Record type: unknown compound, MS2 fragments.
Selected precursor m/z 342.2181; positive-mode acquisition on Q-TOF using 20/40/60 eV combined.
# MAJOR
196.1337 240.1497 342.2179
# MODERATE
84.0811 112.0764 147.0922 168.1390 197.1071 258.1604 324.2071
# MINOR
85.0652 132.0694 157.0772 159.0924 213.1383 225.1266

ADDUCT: [M+H]+
NEUTRAL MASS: 341.2103
FRAGMENTS: 240.1497 C15H18N3+; 196.1337 C11H18NO2+; 168.1390 C10H18NO+
DIAGNOSTIC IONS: 84.0811 = tetrahydropyridinium (piperidine type)
FORMULA: C20H27N3O2
SMILES: O=C(N1CCCC(C(=O)Nc2ccc3ccn(C)c3c2)C1)C(C)(C)C
